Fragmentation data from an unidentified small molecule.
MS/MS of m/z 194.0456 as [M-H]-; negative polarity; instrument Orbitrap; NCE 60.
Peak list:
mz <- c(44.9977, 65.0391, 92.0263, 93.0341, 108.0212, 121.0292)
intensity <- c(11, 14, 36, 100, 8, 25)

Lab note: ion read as [M-H]-, so M = 194.0456 + 1.0073 = 195.0529 Da.
Candidates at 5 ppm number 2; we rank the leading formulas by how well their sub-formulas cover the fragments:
C9H9NO4 -1.4 ppm, 100%
C7H11F2NOS -0.3 ppm, 77%
Flag: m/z 121.0292 has no C7H11F2NOS-derived formula; C9H9NO4 gives C7H5O2-.
Given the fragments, C9H9NO4 is the most plausible formula (-1.4 ppm; RDBE 6).
Reading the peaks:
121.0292 C7H5O2-, loss of C2H3NO2
93.0341 C6H5O-, loss of C3H3NO3
92.0263 C6H4O-, loss of C3H4NO3
65.0391 C5H5-, loss of C4H3NO4
44.9977 CHO2-, loss of C8H7NO2
Substructures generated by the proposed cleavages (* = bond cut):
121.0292 *C(=O)c1cccc(O)c1
93.0341 *c1cccc(O)c1
92.0263 *c1cccc(O)c1
It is 3-hydroxyhippuric acid, C9H9NO4; SMILES string O=C(O)CNC(=O)c1cccc(O)c1.
Q: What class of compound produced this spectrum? Benzoic acids and derivatives
